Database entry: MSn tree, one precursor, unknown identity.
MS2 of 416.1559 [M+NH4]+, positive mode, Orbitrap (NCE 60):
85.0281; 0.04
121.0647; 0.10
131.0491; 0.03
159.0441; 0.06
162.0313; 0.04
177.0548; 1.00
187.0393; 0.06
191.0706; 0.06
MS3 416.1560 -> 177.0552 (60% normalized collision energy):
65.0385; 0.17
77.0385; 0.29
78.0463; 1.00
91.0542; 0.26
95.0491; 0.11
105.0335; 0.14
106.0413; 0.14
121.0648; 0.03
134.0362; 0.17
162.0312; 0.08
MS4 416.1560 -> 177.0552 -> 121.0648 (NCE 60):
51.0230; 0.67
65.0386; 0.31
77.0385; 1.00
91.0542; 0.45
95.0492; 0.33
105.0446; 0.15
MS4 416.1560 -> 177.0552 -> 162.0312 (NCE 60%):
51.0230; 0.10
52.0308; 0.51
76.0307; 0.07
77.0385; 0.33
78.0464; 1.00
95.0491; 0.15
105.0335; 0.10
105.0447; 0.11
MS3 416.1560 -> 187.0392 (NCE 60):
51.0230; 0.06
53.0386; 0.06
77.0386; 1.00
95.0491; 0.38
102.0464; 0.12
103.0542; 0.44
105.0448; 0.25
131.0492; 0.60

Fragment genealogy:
C18H26NO10+ -(C8H17NO7)-> C10H9O3+ -(C2O2)-> C8H9O+
C18H26NO10+ -(C8H17NO7)-> C10H9O3+ -(CH3)-> C9H6O3+
C18H26NO10+ -(C7H19NO7)-> C11H7O3+
1. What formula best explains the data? C18H22O10
2. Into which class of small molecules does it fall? Organic oxygen compounds > Organooxygen compounds > Carbohydrates and carbohydrate conjugates
3. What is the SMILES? COc1cc2occc2c(OC2OC(CO)C(O)C(O)C2O)c1CCC(=O)O
